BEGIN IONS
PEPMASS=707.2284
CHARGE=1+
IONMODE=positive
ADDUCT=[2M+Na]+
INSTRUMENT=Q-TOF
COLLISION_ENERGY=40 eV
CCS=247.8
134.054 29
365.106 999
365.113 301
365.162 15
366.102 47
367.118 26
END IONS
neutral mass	342.1191
formula	C16H17F3N2O3
rdbe	8
